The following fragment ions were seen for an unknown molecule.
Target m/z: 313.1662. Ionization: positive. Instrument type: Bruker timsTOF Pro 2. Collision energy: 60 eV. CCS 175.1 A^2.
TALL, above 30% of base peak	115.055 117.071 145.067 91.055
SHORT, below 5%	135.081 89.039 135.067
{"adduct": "[M+H]+", "neutral_mass": "312.1586", "fragments": "145.067 C10H9O+, 117.071 C9H9+, 115.055 C9H7+", "diagnostic_ions": "91.055 = benzyl/tropylium", "formula": "C17H20N4O2", "rdbe": "10", "smiles": "COC1CC(c2ncn[nH]2)N(C(=O)c2ccc3c(c2)CCC3)C1"}
